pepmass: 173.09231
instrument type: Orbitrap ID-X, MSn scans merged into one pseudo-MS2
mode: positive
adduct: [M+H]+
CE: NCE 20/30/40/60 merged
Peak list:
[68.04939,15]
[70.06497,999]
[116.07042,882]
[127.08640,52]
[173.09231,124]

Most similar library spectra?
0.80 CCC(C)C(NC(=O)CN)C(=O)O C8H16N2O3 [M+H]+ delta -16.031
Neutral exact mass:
172.0848
Candidate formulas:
C7H12N2O3 (+1.4 ppm)
Determine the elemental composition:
C7H12N2O3
Note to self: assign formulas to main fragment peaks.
127.08640 C6H11N2O+; 116.07042 C5H10NO2+; 70.06497 C4H8N+
What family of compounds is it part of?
Amino acids, peptides, and analogues
Classify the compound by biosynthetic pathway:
Amino acids and Peptides > Small peptides > Dipeptides
Report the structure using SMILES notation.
NCC(=O)N1CCCC1C(=O)O
Proper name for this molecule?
Glycyl-L-proline
Where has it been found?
Homo sapiens
